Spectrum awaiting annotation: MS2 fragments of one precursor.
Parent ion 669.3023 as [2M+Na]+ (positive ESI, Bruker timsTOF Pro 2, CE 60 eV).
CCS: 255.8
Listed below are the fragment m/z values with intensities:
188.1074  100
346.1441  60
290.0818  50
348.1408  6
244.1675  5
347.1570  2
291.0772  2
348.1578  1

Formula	C17H25NO3S
Smiles	CC(C)(C)N(CCS(C)(=O)=O)C(=O)c1ccc2c(c1)CCC2
